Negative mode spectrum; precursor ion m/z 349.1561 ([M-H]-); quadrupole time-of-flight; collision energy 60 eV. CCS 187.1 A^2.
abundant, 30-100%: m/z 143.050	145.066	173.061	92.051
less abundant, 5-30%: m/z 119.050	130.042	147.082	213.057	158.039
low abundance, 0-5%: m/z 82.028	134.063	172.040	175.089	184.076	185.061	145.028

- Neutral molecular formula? C21H22N2O3
- Suggested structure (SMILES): O=C(C1CCCc2c(O)cccc21)N1CCN(c2ccccc2)C(=O)C1
- Can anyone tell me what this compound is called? 4-(5-hydroxy-1,2,3,4-tetrahydronaphthalene-1-carbonyl)-1-phenylpiperazin-2-one
